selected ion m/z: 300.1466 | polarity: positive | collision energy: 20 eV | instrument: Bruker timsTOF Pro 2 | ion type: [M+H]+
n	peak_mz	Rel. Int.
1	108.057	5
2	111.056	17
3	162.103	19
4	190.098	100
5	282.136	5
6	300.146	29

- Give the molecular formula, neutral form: C15H17N5O2
- Please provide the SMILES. O=C(Nc1ncccc1O)C1CCN(c2cnccn2)CC1
